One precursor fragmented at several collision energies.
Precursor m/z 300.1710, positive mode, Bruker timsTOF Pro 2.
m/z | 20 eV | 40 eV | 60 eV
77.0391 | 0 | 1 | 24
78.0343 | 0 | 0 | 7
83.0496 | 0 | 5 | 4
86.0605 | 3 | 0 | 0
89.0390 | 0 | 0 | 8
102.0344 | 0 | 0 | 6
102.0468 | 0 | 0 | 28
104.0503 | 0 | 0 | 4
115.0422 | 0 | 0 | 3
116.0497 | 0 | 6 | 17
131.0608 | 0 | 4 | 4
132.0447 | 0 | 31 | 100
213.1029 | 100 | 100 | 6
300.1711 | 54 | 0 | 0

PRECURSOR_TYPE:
[M+H]+
For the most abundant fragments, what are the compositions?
213.1029 C13H13N2O+, 116.0497 C8H6N+, 102.0468 C8H6+, 77.0391 C6H5+
Which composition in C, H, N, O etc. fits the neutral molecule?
C17H21N3O2
Any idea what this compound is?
4-({3-[5-(but-2-en-2-yl)-1,2,4-oxadiazol-3-yl]phenyl}methyl)morpholine
Output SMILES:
CC=C(C)c1nc(-c2cccc(CN3CCOCC3)c2)no1
